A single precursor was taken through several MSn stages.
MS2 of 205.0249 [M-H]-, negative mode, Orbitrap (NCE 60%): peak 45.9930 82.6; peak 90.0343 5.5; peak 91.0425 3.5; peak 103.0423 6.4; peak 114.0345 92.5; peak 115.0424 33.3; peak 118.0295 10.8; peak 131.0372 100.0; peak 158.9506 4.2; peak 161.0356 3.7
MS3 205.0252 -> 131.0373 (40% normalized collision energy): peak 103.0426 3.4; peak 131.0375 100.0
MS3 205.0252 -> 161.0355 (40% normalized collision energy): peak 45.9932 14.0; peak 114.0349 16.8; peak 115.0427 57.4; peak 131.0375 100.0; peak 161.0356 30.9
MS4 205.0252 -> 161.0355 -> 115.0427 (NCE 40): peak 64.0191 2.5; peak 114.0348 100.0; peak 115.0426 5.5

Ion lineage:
C9H5N2O4- -(CNO3)-> C8H5NO-
C9H5N2O4- -(CO2)-> C8H5N2O2- -(NO2)-> C8H5N-
{"formula": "C9H6N2O4", "class": "Indoles and derivatives / Indolecarboxylic acids and derivatives", "name": "7-Nitroindole-2-carboxylic acid", "smiles": "O=C(O)c1cc2cccc([N+](=O)[O-])c2[nH]1"}
